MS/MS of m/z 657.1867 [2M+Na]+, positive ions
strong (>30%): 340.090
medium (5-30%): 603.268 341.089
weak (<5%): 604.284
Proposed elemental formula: C13H14F3N3O3. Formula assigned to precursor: C26H28F6N6NaO6+. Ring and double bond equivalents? 7. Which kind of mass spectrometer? Bruker timsTOF Pro 2. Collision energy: 20/40/60 eV combined. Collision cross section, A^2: 226.7.
